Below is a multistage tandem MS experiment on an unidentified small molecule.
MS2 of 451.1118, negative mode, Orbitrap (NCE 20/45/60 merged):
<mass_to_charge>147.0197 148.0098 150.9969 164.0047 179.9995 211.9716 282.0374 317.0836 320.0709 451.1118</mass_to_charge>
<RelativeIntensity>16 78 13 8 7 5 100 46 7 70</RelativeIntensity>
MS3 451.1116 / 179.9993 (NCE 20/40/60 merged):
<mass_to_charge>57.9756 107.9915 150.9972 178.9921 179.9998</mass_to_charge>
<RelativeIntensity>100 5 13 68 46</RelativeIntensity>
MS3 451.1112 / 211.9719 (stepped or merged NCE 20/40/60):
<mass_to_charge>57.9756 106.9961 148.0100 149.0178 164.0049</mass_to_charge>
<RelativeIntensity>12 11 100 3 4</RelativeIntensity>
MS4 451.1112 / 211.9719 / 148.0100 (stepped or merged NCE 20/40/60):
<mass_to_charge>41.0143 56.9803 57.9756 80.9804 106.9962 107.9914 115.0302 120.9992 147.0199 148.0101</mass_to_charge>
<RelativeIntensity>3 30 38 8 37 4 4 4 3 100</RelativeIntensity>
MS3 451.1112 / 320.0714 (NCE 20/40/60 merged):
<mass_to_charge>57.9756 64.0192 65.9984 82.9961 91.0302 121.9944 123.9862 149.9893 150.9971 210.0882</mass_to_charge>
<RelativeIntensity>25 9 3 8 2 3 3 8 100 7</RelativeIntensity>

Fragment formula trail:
C19H23N4O5S2-, minus C12H19N2O3 gives C7H4N2O2S2-, minus O2S gives C7H4N2S-
Adduct:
[M-H]-
Formula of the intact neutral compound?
C19H24N4O5S2
In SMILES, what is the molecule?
c1(S(=O)(=O)N2CCCC2)ccc2nc(NC(=O)C3CC(=O)N(CCOC)C3)sc2c1
